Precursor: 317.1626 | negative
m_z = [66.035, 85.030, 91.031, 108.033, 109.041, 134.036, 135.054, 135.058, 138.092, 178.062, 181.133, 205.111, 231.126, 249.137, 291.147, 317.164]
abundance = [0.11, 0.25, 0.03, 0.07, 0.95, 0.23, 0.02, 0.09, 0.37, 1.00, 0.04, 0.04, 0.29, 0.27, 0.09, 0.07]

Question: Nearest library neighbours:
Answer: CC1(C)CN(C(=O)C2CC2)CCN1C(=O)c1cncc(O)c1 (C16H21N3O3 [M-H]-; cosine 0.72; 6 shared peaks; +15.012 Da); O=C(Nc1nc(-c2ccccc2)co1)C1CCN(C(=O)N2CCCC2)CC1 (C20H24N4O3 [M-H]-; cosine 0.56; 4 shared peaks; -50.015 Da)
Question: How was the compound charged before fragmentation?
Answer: [M-H]-
Question: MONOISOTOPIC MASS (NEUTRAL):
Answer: 318.1692
Question: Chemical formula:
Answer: C16H22N4O3
Question: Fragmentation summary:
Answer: 249.137 C12H17N4O2-, 231.126 C12H15N4O-, 178.062 C8H8N3O2-, 138.092 C8H12NO-, 135.058 C7H7N2O-, 134.036 C6H4N3O-, 109.041 C5H5N2O-, 66.035 C4H4N-
Question: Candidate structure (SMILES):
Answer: CC1(C)CN(C(=O)C2CC2)CCN1C(=O)c1cc(C(N)=O)c[nH]1
Question: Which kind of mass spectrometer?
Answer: Bruker timsTOF Pro 2
Question: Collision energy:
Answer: 40 eV
Question: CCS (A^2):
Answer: 183.5
